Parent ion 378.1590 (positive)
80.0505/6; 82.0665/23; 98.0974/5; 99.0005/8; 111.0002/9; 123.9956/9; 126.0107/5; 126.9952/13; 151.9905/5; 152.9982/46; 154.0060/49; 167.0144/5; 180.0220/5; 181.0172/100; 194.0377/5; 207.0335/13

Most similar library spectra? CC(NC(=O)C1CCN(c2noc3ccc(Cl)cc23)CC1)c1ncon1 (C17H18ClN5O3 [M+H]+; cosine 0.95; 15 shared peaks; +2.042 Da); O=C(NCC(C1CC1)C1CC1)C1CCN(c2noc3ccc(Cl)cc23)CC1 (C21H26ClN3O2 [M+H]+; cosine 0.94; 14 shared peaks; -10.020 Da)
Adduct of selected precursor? [M+H]+
Elemental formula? C19H24ClN3O3
The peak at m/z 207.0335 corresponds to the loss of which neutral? C9H17NO2
Resolved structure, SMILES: CN(CC(O)C1CC1)C(=O)C1CCN(c2noc3ccc(Cl)cc23)CC1
MS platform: Bruker timsTOF Pro 2
CE: 60 eV
Collision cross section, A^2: 191.9
